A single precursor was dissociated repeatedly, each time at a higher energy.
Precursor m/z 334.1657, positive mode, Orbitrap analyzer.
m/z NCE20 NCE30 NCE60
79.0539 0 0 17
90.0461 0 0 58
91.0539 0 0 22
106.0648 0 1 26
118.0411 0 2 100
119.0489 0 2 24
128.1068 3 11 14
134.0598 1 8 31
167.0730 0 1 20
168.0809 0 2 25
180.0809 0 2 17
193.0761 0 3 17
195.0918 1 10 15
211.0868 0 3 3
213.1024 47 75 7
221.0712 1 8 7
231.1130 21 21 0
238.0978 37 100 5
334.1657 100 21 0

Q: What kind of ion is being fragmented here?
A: [M+H]+
Q: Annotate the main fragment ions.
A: 238.0978 C14H12N3O+, 213.1024 C13H13N2O+, 195.0918 C13H11N2+, 193.0761 C13H9N2+, 168.0809 C12H10N+, 167.0730 C12H9N+, 134.0598 C8H8NO+, 119.0489 C8H7O+
Q: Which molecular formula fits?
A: C19H19N5O
Q: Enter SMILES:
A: Cc1cc(C)n(Cc2cccc(C(=O)NN=Cc3cccnc3)c2)n1
